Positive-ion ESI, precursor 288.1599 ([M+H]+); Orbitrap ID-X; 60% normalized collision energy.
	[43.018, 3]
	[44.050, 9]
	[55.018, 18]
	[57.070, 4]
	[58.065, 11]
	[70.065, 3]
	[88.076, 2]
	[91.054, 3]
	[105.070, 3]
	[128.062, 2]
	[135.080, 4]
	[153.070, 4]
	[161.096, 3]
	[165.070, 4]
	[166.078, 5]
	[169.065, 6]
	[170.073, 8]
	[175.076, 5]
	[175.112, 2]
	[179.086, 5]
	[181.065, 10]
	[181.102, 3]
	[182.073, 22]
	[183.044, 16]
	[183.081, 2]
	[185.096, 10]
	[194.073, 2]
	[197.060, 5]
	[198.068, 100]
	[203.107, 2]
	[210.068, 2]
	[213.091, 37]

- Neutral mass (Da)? 287.1521
- Assigned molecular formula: C17H21NO3
- Precursor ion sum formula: C17H22NO3+
- So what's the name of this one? galanthamine
- Deduced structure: N1(C)CCC23C=CC(O)CC2Oc2c(OC)ccc(c23)C1
